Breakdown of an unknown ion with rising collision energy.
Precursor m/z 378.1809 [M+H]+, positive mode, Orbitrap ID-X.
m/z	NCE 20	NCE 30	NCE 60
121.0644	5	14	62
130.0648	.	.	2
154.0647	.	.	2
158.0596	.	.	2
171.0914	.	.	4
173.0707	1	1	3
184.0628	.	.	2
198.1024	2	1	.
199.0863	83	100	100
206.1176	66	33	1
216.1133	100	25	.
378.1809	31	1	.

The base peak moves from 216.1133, C12H14N3O+, at the lowest energy to 199.0863, C12H11N2O+, at the highest.
Fragments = 216.1133 C12H14N3O+, 206.1176 C12H16NO2+, 199.0863 C12H11N2O+, 121.0644 C8H9O+
Formula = C22H23N3O3
Smiles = COc1ccc(CCC(=O)NCCn2nc(-c3ccccc3)ccc2=O)cc1
